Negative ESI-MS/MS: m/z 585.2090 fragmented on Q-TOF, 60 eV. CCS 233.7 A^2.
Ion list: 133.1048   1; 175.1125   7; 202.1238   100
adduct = [2M-H]-
formula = C15H19NO3S
groups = carboxylic acid, amide, thioether, benzene ring
smiles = CC(C)(C)c1ccc(C(=O)N2CSCC2C(=O)O)cc1
name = 3-(4-tert-butylbenzoyl)-1,3-thiazolidine-4-carboxylic acid
